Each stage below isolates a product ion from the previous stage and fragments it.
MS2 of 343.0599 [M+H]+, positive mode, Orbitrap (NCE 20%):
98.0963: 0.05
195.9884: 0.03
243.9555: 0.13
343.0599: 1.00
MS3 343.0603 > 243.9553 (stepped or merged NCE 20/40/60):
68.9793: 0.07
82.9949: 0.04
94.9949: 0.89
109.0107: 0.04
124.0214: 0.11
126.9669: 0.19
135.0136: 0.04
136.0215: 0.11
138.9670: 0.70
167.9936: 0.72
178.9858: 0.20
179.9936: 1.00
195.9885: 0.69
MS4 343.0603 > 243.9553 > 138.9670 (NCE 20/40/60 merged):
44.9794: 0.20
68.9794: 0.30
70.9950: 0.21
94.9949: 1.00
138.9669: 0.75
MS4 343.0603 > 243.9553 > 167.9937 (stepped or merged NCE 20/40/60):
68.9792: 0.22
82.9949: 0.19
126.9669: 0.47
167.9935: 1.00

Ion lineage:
C14H19N2O2S3+ -(C6H13N)-> C8H6NO2S3+ -(CO2S)-> C7H6NS2+
- Give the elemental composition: C14H18N2O2S3
- What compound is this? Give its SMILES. c1(-c2csc(C)n2)ccc(S(=O)(=O)N2CCC(C)CC2)s1
